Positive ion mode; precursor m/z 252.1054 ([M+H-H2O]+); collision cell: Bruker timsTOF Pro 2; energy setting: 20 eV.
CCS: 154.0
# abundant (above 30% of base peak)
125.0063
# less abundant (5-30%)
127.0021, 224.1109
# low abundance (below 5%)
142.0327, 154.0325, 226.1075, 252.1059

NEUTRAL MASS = 269.1086
PRECURSOR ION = C13H18NO2S+
FRAGMENTS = 224.1109 C12H18NOS+, 125.0063 C6H5OS+
NEUTRAL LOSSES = CO (carbon monoxide) to 224.1109
FORMULA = C13H19NO3S
RDBE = 5
GROUPS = carboxylic acid, amide, thiophene
SMILES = CCC(CC)(CNC(=O)c1sccc1C)C(=O)O
NAME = 2-ethyl-2-{[(3-methylthiophen-2-yl)formamido]methyl}butanoic acid
